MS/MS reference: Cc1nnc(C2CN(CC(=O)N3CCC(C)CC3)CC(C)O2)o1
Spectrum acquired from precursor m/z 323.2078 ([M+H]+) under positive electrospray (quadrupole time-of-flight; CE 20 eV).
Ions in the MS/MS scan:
# high, >30%
323.2083 [C16H27N4O3+] / 239.1759 [C13H23N2O2+] / 196.1087 [C9H14N3O2+]
# low, <5%
224.1034 [C10H14N3O3+] / 197.1657 [C11H21N2O+]
Ion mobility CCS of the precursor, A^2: 176.7
